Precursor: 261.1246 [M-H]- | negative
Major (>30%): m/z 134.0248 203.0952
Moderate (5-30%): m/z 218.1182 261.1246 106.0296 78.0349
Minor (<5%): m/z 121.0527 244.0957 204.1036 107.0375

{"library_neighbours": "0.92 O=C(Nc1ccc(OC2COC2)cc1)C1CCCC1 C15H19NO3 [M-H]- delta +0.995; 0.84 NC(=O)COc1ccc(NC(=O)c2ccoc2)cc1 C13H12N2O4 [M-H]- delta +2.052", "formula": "C14H18N2O3", "fragments": "218.1182 C13H16NO2-; 203.0952 C12H13NO2-; 134.0248 C7H4NO2-; 106.0296 C6H4NO-; 78.0349 C5H4N-", "groups": "amide, benzene ring", "smiles": "NC(=O)COc1ccc(NC(=O)C2CCCC2)cc1", "name": "N-[4-(carbamoylmethoxy)phenyl]cyclopentanecarboxamide", "instrument": "Bruker timsTOF Pro 2", "collision_energy": "stepped 20/40/60 eV", "ccs": "170.1"}
